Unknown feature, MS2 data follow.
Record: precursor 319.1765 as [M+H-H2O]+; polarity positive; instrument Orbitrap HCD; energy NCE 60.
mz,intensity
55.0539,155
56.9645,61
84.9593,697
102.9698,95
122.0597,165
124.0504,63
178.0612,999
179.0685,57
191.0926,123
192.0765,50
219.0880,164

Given [M+H-H2O]+, one obtains M = 319.1765 + 17.0033 = 336.1798 Da.
5 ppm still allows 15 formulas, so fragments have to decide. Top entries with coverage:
C16H24N4O4 +0.1 ppm, 68%
C16H32O3S2 +1.5 ppm, 17%
C11H25ClN8O2 +2.6 ppm, 66%
C10H25N8O3P +3.2 ppm, 20%
C14H29N2O5P -4.8 ppm, 16%
Equal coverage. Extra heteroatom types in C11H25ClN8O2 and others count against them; C16H24N4O4 stands (+0.1 ppm, RDBE 7).
Proposed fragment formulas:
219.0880 C10H11N4O2+, loss of C6H12O
191.0926 C9H11N4O+, loss of C7H12O2
178.0612 C8H8N3O2+, loss of C8H15NO
122.0597 C7H8NO+, loss of C9H15N3O2
55.0539 C4H7+, loss of C12H16N4O3
Proposed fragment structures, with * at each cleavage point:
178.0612 *Cc1c(C)[nH]c2cc(=O)[nH]n2c1=O
55.0539 *C(C)CC
Match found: C16H24N4O4 / CCC(C)C(CO)NC(=O)CCc1c(C)[nH]c2cc(=O)[nH]n2c1=O
